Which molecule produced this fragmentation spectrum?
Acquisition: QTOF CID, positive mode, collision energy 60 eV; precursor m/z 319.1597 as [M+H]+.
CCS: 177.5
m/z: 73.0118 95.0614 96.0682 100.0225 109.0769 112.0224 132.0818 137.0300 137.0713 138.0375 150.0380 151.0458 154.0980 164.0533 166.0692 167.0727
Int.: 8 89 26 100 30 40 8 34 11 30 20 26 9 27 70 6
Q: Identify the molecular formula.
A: C16H22N4OS
Q: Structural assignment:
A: n1(C)cncc1CCC(=O)NC1(c2nc(C)cs2)CCCC1
Q: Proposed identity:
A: N-[1-(4-methyl-1,3-thiazol-2-yl)cyclopentyl]-3-(1-methyl-1H-imidazol-5-yl)propanamide
